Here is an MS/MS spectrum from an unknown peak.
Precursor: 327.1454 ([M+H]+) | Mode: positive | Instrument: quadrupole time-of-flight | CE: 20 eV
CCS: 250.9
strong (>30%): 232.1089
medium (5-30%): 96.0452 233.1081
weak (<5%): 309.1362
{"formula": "C17H18N4O3", "smiles": "COC1CC(COc2cccnc2)N(C(=O)c2cc(C#N)c[nH]2)C1"}
